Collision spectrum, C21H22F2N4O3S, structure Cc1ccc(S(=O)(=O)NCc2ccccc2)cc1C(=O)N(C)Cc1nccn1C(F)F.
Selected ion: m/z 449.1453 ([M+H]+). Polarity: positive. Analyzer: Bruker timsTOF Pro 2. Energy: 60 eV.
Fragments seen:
79.0545[11]
81.0448[9]
91.0545[100]
107.0493[10]
119.0496[87]
131.0418[13]
134.0366[11]
135.0447[23]
152.0630[11]
165.0705[13]
167.0855[11]
183.0117[11]
CCS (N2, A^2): 201.7
